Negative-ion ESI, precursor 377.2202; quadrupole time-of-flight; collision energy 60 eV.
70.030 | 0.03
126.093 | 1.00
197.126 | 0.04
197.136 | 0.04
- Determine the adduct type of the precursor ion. [M+HCOO]-
- Computed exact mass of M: 332.2212
- Formulas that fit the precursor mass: C11H28N10S (+0.3 ppm), C18H28N4O2 (+2.3 ppm), C17H33ClN2O2 (-3.2 ppm); 15 CHNOPSFCl formulas within 10 ppm
- Formula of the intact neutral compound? C18H28N4O2
- Going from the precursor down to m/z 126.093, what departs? C12H17N3O3
- Which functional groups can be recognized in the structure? amide; pyrazole
- Identify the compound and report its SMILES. O=C(CCNC(=O)C1CCCCC1)NCc1[nH]nc2c1CCCC2
